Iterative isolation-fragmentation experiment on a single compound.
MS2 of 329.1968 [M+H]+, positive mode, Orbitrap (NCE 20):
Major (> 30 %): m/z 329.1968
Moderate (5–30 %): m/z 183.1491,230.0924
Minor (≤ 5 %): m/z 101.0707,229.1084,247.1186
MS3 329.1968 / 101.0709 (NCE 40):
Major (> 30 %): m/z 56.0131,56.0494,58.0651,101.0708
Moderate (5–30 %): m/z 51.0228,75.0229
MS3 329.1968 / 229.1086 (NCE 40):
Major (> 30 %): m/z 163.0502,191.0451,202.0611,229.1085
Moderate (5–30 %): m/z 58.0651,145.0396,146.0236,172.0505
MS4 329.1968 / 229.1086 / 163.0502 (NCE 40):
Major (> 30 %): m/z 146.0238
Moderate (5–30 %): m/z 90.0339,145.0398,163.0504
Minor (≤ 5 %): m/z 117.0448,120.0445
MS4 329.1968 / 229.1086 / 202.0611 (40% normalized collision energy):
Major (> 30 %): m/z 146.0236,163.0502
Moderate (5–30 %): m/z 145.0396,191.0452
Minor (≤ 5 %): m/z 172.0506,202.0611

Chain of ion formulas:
C18H25N4O2+, minus C14H16N2O gives C4H9N2O+
C18H25N4O2+, minus C6H12O gives C12H13N4O+
formula	C18H24N4O2
smiles	C1CCCCC1NCCCNC(=O)c1nc(=O)c2ccccc2[nH]1
name	N-[3-(cyclohexylamino)propyl]-4-oxo-3,4-dihydroquinazoline-2-carboxamide
